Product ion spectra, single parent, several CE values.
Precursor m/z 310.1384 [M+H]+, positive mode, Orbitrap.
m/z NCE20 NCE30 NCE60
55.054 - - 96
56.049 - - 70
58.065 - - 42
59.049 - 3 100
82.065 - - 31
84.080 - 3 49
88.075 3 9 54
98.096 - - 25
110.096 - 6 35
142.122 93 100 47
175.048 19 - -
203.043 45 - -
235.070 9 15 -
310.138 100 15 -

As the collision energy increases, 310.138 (C15H21FN3OS+) gives way to 59.049 (C3H7O+) as the dominant ion.
fragments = 235.070 C12H12FN2S+; 142.122 C8H16NO+; 110.096 C7H12N+; 98.096 C6H12N+; 88.075 C4H10NO+; 84.080 C5H10N+; 82.065 C5H8N+; 59.049 C3H7O+
formula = C15H20FN3OS
smiles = C(COC)N1CCC(Nc2nc3cccc(F)c3s2)CC1
